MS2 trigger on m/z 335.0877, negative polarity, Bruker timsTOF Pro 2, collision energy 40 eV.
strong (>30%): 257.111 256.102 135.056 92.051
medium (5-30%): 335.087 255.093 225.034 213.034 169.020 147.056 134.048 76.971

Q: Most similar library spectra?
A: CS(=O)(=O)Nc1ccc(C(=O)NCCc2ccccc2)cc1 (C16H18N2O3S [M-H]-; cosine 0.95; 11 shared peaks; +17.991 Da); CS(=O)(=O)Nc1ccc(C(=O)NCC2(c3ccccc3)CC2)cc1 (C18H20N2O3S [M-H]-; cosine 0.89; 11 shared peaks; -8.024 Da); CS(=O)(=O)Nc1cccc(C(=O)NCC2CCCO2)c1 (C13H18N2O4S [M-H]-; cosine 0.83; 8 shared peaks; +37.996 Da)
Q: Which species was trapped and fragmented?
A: [M-H]-
Q: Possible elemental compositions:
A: C11H20F3O6P (0.0 ppm), C16H17FN2O3S (+1.7 ppm), C14H19F2O5P (+3.5 ppm), C16H20N2O2S2 (-4.9 ppm), C11H23F2O5PS (-6.6 ppm); 94 CHNOPSFCl formulas within 10 ppm
Q: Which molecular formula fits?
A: C16H17FN2O3S
Q: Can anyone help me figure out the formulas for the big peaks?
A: 257.111 C15H14FN2O-, 135.056 C7H7N2O-, 92.051 C6H6N-
Q: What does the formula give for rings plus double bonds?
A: 9
Q: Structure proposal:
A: c1cccc(F)c1CCNC(=O)c1ccc(NS(C)(=O)=O)cc1
